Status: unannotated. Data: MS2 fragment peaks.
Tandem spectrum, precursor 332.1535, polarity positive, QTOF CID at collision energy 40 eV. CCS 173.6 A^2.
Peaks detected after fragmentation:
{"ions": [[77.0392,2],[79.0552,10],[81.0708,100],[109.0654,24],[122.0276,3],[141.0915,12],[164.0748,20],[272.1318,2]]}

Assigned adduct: [M+H]+. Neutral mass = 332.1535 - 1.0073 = 331.1462 Da.
Taking C15H25NO5S from the 42 candidates at 10 ppm (+2.7 ppm error, RDBE 4).
With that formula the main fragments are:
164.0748 C6H14NO2S+, loss of C9H12O3
141.0915 C8H13O2+, loss of C7H13NO3S
109.0654 C7H9O+, loss of C8H17NO4S
81.0708 C6H9+, loss of C9H17NO5S
79.0552 C6H7+, loss of C9H19NO5S
Structural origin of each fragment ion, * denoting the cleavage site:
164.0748 *N1CCC(C)S(=O)(=O)CC1
141.0915 *C1CCC(C(=O)OC)CC1
81.0708 *C1CCC(*)CC1
79.0552 *C1CCC(*)CC1
The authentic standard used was methyl 4-(7-methyl-1,1-dioxo-1lambda6,4-thiazepane-4-carbonyl)cyclohexane-1-carboxylate, C15H25NO5S, SMILES COC(=O)C1CCC(C(=O)N2CCC(C)S(=O)(=O)CC2)CC1.
